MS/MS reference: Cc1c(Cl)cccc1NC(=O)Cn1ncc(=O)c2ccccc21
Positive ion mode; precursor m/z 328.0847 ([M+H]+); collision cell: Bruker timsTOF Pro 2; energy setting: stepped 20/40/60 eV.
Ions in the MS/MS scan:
328.085:97[C17H15ClN3O2+] 154.043:16[C8H9ClN+] 147.056:100[C8H7N2O+] 132.046:10[C8H6NO+] 119.073:12[C8H9N+] 118.065:7[C8H8N+] 92.050:17[C6H6N+] 91.055:6[C7H7+]
